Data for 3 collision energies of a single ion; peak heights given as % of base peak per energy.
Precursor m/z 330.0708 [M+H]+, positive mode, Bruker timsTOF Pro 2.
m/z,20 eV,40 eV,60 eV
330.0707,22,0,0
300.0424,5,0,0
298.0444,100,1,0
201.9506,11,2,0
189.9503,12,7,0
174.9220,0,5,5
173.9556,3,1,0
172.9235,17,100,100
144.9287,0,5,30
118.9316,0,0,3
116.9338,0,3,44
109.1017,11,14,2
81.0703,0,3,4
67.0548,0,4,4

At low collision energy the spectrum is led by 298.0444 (C13H17BrNO2+); at high energy, 172.9235 (C5H2BrO2+) takes over.
FRAGMENTS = 298.0444 C13H17BrNO2+, 201.9506 C6H5BrNO2+, 189.9503 C5H5BrNO2+, 172.9235 C5H2BrO2+, 144.9287 C4H2BrO+, 116.9338 C3H2Br+, 109.1017 C8H13+
FORMULA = C14H20BrNO3
SMILES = C(COC)C1(CNC(=O)c2coc(Br)c2)CCCC1
